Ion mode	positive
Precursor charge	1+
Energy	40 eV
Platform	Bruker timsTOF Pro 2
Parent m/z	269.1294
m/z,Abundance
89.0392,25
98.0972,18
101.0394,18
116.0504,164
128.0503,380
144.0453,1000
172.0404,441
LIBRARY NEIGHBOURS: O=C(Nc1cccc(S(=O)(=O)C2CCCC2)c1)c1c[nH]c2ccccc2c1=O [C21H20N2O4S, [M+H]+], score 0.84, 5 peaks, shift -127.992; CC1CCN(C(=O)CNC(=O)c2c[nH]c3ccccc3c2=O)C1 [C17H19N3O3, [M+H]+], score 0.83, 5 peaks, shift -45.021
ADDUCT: [M+H]+
FORMULA: C16H16N2O2
FRAGMENTS: 172.0404 C10H6NO2+; 144.0453 C9H6NO+; 128.0503 C9H6N+; 116.0504 C8H6N+
GROUPS: amide; benzene ring; pyridine
SMILES: C=CCN(CC=C)C(=O)c1c(O)cnc2ccccc12
